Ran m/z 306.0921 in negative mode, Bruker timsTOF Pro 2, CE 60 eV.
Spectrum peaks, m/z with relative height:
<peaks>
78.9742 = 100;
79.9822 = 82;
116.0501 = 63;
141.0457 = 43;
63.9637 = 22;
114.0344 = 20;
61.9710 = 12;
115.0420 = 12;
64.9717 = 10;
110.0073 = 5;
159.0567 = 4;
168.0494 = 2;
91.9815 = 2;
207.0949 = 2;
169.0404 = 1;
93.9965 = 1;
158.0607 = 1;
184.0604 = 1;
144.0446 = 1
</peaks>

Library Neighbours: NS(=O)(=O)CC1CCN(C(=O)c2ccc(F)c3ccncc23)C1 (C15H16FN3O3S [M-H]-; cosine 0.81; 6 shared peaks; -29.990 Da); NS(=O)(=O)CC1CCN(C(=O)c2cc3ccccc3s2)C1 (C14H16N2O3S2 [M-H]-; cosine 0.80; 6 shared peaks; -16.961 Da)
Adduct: [M-H]-
Formula: C14H17N3O3S
Precursor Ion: C14H16N3O3S-
Smiles: C(C1CCN(C(=O)c2cccc3cc[nH]c23)C1)S(N)(=O)=O
